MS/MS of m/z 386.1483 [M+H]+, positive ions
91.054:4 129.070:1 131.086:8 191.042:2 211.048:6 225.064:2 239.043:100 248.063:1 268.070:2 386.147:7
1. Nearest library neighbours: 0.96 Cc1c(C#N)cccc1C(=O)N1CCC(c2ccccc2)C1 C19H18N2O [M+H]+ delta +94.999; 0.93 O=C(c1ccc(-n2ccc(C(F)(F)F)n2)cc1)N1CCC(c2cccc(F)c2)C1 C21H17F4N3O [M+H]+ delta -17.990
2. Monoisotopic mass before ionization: 385.1402
3. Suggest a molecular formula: C21H18F3N3O
4. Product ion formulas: 239.043 C11H6F3N2O+; 211.048 C10H6F3N2+; 131.086 C10H11+; 91.054 C7H7+
5. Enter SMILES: O=C(c1ccc(-n2ccc(C(F)(F)F)n2)cc1)N1CCC(c2ccccc2)C1
6. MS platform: Bruker timsTOF Pro 2
7. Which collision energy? 40 eV
8. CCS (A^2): 197.8
